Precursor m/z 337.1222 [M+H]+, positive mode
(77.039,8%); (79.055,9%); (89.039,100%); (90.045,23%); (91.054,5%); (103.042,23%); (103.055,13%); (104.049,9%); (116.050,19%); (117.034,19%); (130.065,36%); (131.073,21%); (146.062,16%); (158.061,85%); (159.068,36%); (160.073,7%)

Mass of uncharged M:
336.1144
Formula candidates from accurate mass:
C12H23ClF2O6 (-0.6 ppm), C16H20N2O4S (+1.6 ppm), C9H14F6N6O (+4.7 ppm); 77 CHNOPSFCl formulas within 10 ppm
Formula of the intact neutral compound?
C16H20N2O4S
Total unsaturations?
8
What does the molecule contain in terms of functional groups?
sulfonamide; benzene ring
Structure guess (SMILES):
Cc1nc(-c2ccc(S(=O)(=O)NCC3CCCCO3)cc2)co1
Instrument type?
Bruker timsTOF Pro 2
Energy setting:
60 eV
CCS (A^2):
192.2
